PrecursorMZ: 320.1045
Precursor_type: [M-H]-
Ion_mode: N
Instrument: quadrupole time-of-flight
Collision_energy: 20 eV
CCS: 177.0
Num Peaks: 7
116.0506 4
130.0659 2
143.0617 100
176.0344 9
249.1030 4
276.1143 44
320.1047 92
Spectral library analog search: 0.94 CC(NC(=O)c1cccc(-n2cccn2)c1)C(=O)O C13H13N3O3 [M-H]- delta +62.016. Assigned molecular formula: C18H15N3O3. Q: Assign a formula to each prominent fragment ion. 276.1143 C17H14N3O-, 176.0344 C9H6NO3-, 143.0617 C9H7N2-, 116.0506 C8H6N-. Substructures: carboxylic acid, amide, benzene ring, pyrazole. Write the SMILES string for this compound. Cc1ccc(C(=O)O)cc1NC(=O)c1cnn(-c2ccccc2)c1.
